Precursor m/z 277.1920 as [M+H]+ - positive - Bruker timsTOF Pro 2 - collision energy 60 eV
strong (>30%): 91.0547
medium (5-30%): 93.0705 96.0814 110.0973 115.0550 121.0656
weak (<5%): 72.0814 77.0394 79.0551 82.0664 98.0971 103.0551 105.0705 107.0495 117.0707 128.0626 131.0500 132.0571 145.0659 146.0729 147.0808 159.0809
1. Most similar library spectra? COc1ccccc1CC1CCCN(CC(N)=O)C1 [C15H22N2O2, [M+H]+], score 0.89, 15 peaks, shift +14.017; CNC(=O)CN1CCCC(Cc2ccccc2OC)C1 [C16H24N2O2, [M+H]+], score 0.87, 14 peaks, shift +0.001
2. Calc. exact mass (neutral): 276.1838
3. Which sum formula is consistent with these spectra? C16H24N2O2
4. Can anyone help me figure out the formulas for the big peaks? 121.0656 C8H9O+; 110.0973 C7H12N+; 96.0814 C6H10N+; 93.0705 C7H9+; 91.0547 C7H7+
5. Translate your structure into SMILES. COc1ccccc1CC1CCCN(C(C)C(N)=O)C1
6. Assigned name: 2-{3-[(2-methoxyphenyl)methyl]piperidin-1-yl}propanamide
